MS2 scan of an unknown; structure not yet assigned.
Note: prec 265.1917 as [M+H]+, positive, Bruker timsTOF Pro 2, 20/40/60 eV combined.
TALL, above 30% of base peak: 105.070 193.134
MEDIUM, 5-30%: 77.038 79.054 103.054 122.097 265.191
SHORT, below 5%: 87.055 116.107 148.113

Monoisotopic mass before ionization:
264.1838
Which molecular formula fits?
C15H24N2O2
Double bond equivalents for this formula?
5
Present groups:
amide, alcohol, tertiary amine, benzene ring
What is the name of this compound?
2-[(1-hydroxy-2-methylpropan-2-yl)(methyl)amino]-N-[(2-methylphenyl)methyl]acetamide
Structure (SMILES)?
C(C)(C)(CO)N(C)CC(=O)NCc1ccccc1C
